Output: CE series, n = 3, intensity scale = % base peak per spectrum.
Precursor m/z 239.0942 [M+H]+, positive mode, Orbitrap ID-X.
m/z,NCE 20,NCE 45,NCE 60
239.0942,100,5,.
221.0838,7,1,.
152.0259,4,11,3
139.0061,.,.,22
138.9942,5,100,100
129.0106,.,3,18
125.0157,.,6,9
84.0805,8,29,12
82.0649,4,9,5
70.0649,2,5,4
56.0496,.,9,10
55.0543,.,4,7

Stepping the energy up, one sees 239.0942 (C12H16ClN2O+) lose its lead to 138.9942 (C7H4ClO+).
Formula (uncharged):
C12H15ClN2O
Deduced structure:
c1(C(=O)NCC2CCNC2)cccc(Cl)c1
